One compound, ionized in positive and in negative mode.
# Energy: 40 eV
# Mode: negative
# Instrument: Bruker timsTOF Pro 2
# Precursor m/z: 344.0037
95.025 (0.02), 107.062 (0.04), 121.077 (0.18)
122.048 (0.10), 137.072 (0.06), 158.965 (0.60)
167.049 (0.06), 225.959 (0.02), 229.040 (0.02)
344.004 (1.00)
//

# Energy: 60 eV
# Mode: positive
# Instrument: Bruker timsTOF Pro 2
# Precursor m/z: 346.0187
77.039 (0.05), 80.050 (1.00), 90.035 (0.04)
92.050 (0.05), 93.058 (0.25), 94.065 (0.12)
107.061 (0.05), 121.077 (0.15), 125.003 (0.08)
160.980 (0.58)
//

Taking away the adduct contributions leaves 345.0110 from 344.0037 as [M-H]-; 345.0114 from 346.0187 as [M+H]+.
1. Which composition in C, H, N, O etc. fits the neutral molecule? C13H13Cl2N3O2S
2. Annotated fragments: from the [M-H]- precursor, 158.965 C6H3Cl2N-; 121.077 C7H9N2-; 107.062 C6H7N2-
3. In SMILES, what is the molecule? Clc1cccc(Cl)c1NS(=O)(=O)c1cc(C2CC2)nn1C
